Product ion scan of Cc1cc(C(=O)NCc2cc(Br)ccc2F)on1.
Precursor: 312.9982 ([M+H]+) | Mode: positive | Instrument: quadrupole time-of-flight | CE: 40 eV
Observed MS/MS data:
107.029[7.0]
108.037[26.5]
110.024[6.2]
186.956[100.0]
CCS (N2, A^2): 162.2
